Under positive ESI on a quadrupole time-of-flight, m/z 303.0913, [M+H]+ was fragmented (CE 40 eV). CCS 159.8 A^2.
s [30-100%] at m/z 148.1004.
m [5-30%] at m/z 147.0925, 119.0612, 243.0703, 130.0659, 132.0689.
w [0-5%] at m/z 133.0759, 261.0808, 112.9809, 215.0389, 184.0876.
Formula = C14H14N4O2S
Smiles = CC(=O)N1CCCN(C(=O)c2cnsn2)c2ccccc21
